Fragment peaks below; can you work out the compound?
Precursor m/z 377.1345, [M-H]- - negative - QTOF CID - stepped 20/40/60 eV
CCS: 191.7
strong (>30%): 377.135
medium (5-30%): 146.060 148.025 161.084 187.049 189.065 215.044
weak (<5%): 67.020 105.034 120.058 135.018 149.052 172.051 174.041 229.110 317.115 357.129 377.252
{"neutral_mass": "378.1416", "formula": "C17H17F3N6O", "smiles": "n1c(C)c2cc(NC(=O)C3CCn4c(cnc4C(F)(F)F)C3)cnc2n1C"}
